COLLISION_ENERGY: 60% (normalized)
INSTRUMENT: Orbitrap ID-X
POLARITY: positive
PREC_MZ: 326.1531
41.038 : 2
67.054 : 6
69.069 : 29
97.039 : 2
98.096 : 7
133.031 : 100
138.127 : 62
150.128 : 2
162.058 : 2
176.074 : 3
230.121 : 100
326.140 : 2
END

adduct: [M+H]+
candidate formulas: C15H23N3O3S (-0.6 ppm), C23H19NO (-2.6 ppm), C9H24N7O2PS (+2.6 ppm), C12H24FN3O4S (-4.1 ppm); 18 CHNOPSFCl formulas within 5 ppm
formula: C15H23N3O3S
groups: sulfone; tertiary amine; piperidine; pyrimidine
smiles: O=S1(=O)CCC(CN2CCC(COc3ncccn3)CC2)C1
